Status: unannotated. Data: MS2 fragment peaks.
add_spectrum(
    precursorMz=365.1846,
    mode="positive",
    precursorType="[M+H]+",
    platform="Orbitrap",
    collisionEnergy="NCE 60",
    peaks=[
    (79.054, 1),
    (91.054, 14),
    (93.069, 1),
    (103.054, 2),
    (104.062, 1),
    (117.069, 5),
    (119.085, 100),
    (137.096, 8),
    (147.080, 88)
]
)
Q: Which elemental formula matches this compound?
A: C22H24N2O3
Q: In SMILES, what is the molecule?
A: COC(=O)C(Cc1c[nH]c2ccccc12)NC(=O)c1c(C)cc(C)cc1C
